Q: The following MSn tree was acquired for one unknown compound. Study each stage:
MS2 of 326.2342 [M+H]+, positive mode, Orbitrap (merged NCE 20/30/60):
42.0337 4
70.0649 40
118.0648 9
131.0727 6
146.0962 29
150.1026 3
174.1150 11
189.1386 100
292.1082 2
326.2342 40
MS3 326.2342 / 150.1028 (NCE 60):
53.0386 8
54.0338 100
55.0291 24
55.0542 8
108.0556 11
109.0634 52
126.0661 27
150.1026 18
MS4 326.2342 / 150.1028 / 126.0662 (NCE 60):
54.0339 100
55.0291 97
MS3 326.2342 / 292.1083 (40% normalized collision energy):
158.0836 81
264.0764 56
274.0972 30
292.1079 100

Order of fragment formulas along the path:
C19H28N5+, minus C11H16N2 gives C8H12N3+
Best-fit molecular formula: C19H27N5
Chemical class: Diazinanes / Piperazines
What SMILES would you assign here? Cc1ccccc1N1CCN(CCc2nnc3n2CCCC3)CC1
Compound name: Dapiprazole
